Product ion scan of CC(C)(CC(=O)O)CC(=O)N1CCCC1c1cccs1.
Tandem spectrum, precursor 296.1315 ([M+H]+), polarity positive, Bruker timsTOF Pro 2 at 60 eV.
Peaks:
69.070 2 C5H9+
70.066 17 C4H8N+
73.065 4 C4H9O+
77.039 15 C6H5+
83.050 10 C5H7O+
91.055 16
93.070 7
97.011 100 C5H5S+
99.007 4
103.055 31
104.062 18
109.011 6 C6H5S+
122.019 9 C7H6S+
135.027 11 C8H7S+
137.042 16 C8H9S+
